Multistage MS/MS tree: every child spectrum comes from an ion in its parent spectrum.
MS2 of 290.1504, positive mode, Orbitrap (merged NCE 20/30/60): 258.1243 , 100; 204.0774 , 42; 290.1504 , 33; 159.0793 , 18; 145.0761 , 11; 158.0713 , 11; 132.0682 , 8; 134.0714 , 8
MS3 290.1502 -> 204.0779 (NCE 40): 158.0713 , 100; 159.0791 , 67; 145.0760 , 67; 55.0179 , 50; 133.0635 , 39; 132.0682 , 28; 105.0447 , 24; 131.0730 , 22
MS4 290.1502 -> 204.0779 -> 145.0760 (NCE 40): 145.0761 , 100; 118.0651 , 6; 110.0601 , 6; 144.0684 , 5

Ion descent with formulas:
C15H20N3O3+ -(C5H10O)-> C10H10N3O2+ -(CHNO2)-> C9H9N2+
Adduct	[M+H]+
Formula	C15H19N3O3
Smiles	COC1C2CC3CN(c4ncc(C)cc4[N+](=O)[O-])C1C3C2
